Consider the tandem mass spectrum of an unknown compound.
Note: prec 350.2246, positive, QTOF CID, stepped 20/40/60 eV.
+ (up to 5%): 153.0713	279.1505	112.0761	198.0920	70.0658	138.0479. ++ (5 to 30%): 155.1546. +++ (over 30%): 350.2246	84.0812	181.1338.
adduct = [M+H]+
fragments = 181.1338 C10H17N2O+; 155.1546 C9H19N2+; 84.0812 C5H10N+
formula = C19H28FN3O2
rdbe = 7
smiles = COc1cc(CCNC(=O)N2CCC(CN3CCCC3)C2)ccc1F
name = N-[2-(4-fluoro-3-methoxyphenyl)ethyl]-3-[(pyrrolidin-1-yl)methyl]pyrrolidine-1-carboxamide
